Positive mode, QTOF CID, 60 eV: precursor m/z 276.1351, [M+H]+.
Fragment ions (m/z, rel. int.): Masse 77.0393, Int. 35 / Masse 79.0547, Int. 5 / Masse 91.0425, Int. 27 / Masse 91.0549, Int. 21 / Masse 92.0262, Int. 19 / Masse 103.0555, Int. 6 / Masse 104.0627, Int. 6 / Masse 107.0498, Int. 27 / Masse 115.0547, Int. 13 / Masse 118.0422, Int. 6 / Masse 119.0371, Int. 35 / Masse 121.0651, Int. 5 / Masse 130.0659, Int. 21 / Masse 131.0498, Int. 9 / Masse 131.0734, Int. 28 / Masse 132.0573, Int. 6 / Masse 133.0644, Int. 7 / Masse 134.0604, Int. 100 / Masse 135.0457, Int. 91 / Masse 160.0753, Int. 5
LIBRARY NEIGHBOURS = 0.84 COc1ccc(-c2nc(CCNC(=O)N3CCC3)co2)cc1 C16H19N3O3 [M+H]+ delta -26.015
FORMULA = C14H17N3O3
FRAGMENTS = 134.0604 C8H8NO+, 131.0734 C9H9N+, 77.0393 C6H5+
SMILES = CNC(=O)NCCc1coc(-c2ccc(OC)cc2)n1
